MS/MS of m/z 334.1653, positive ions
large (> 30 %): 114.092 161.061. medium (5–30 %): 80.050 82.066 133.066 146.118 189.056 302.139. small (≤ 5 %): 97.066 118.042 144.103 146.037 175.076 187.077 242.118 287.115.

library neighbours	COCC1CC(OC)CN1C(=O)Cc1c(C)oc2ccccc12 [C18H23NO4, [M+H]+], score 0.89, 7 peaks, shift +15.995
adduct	[M+H]+
candidate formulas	C18H23NO5 (+1.2 ppm), C13H24ClN5O3 (+3.8 ppm), C8H25Cl2N9O (+6.3 ppm), C11H23F4N5S (-9.0 ppm); 39 CHNOPSFCl formulas within 10 ppm
formula	C18H23NO5
fragments	302.139 C17H20NO4+, 161.061 C10H9O2+, 114.092 C6H12NO+
neutral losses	CH4O (methanol) to 302.139
rdbe	8
smiles	COC1CC(COC)N(C(=O)Cc2coc3cc(OC)ccc23)C1
instrument	Bruker timsTOF Pro 2
collision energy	40 eV
ccs	176.7
